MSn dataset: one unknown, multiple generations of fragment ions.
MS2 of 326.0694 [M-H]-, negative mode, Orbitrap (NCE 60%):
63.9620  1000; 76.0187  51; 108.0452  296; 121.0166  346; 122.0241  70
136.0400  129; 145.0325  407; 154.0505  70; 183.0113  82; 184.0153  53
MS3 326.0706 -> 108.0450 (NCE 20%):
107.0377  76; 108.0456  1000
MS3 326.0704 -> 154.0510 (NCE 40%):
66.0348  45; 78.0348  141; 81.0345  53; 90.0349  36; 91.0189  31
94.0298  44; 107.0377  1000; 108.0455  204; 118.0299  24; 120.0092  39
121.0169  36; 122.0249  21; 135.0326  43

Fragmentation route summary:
C14H16NO6S- -(C8H10O5S)-> C6H6NO-
C14H16NO6S- -(C7H8O3S)-> C7H8NO3-
Question: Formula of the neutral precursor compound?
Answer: C14H17NO6S
Question: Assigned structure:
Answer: O=C(O)c1cc(NS(=O)(=O)C2=CCCCC2)c(O)c(OC)c1
